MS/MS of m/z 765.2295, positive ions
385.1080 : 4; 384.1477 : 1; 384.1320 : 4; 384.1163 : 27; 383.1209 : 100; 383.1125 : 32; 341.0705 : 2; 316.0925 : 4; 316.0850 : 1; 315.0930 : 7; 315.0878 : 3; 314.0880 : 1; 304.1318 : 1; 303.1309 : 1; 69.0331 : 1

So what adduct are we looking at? [2M+H]+. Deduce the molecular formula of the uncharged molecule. C19H18N4O3S. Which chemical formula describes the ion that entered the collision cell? C38H37N8O6S2+. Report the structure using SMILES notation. CS(=O)(=O)c1ccc2ncnc(Nc3ccc(NC(=O)C4CC4)cc3)c2c1. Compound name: N-{4-[(6-methanesulfonylquinazolin-4-yl)amino]phenyl}cyclopropanecarboxamide. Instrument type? Bruker timsTOF Pro 2. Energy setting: 60 eV. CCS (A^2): 266.0.
